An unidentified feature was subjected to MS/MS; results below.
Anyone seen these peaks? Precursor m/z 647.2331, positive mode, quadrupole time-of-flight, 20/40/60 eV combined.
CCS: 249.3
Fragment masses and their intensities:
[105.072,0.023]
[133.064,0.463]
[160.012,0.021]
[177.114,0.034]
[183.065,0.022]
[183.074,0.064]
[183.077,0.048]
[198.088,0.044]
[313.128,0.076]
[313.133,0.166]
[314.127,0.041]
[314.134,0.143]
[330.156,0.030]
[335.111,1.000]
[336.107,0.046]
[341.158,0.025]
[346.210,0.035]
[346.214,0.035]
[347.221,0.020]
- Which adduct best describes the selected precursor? [2M+Na]+
- Assign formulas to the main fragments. 335.111 C16H16N4NaO3+; 198.088 C11H13NNaO+; 183.077 C11H12NaO+; 133.064 C9H9O+
- Give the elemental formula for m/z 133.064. C9H9O+
- What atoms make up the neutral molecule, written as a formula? C16H16N4O3
- What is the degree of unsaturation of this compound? 11
- Annotated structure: Cc1ccc(C(=O)NCCn2cc(C#N)c(=O)[nH]c2=O)cc1C
- Compound: N-[2-(5-cyano-2,4-dioxo-1,2,3,4-tetrahydropyrimidin-1-yl)ethyl]-3,4-dimethylbenzamide
